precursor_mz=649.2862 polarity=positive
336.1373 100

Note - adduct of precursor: [2M+Na]+
Molecular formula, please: C19H20FNO2
Write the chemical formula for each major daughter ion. 336.1373 C19H20FNNaO2+
Which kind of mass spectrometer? Bruker timsTOF Pro 2
CE: 20/40/60 eV combined
Collision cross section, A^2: 254.1
